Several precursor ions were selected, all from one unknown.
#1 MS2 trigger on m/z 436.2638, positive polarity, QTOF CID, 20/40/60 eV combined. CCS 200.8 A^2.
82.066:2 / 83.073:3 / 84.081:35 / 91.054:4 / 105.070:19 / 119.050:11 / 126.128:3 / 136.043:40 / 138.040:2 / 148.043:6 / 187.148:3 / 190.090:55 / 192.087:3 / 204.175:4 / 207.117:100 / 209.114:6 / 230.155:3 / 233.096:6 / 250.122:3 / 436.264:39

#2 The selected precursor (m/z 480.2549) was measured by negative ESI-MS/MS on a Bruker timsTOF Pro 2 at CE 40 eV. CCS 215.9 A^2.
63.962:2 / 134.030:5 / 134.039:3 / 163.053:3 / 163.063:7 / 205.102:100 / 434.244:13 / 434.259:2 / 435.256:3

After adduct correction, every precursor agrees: 435.2565 from 436.2638 as [M+H]+; 435.2567 from 480.2549 as [M+HCOO]-.
1. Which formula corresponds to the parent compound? C23H37N3O3S
2. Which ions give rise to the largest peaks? from the [M+HCOO]- precursor, 435.256 C23H37N3O3S-; 205.102 C8H17N2O2S-; 163.053 C5H11N2O2S-
3. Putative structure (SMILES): CCCS(=O)(=O)N1CCC(NC(=O)NCC2(c3ccccc3C)CCCCC2)CC1
